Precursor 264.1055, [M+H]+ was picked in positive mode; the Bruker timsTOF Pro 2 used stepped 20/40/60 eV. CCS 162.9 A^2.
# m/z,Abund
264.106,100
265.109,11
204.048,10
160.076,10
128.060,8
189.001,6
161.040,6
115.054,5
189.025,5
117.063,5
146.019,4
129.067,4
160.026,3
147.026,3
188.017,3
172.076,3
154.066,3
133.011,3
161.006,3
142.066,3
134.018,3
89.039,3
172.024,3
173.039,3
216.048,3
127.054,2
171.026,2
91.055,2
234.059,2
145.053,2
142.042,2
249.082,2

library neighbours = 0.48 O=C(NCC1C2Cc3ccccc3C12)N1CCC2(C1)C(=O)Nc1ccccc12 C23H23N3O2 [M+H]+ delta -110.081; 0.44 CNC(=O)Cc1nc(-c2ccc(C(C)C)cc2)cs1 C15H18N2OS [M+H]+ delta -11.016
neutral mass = 263.0980
formula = C14H17NO2S
smiles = COc1nsc(CO)c1-c1cccc(C(C)C)c1
name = {3-methoxy-4-[3-(propan-2-yl)phenyl]-1,2-thiazol-5-yl}methanol
